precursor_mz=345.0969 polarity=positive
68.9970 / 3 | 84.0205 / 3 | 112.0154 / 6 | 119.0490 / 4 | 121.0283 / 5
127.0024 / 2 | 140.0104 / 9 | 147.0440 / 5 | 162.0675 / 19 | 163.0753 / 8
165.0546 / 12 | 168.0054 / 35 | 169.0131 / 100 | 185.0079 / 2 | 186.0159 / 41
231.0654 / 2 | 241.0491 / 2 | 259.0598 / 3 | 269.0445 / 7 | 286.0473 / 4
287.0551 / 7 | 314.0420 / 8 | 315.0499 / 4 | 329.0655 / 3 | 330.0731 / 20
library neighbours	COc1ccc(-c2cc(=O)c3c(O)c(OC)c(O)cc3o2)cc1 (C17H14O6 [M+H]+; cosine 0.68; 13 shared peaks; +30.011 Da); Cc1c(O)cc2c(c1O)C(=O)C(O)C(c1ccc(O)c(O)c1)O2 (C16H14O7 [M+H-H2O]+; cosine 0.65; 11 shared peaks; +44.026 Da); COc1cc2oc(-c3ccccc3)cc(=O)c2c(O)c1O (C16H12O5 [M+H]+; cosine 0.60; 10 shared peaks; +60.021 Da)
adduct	[M+H]+
candidate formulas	C18H16O7 (+0.1 ppm), C10H20N2O9S (+2.0 ppm), C11H22ClFN4OS2 (-3.3 ppm); 49 CHNOPSFCl formulas within 5 ppm
formula	C18H16O7
precursor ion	C18H17O7+
fragments	330.0731 C17H14O7+, 314.0420 C16H10O7+, 165.0546 C9H9O3+
np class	Shikimates and Phenylpropanoids > Flavonoids
smiles	COc1ccc(-c2cc(=O)c3c(O)c(OC)c(O)cc3o2)cc1OC
name	Eupatilin
reported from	Chrysanthemum indicum, Artemisia argyi, Centaurea cuneifolia, Artemisia ludoviciana and others
instrument	Orbitrap ID-X
collision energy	NCE 60%
